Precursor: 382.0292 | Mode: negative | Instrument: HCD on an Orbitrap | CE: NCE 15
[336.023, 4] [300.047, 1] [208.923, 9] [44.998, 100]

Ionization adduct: [M+HCOO]-. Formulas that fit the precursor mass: C14H6F3N3O4 (-0.1 ppm), C13H17Cl2NO3S (+1.1 ppm), C10H5F2N9OS (+1.2 ppm), C11H13ClFN3O4S (+3.2 ppm), C10H13F5NO2PS (-4.4 ppm); 56 CHNOPSFCl formulas within 5 ppm. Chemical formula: C13H17Cl2NO3S. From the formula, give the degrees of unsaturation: 5. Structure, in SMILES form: CC(C)(C)NC(=O)CCS(=O)(=O)c1cc(Cl)ccc1Cl.
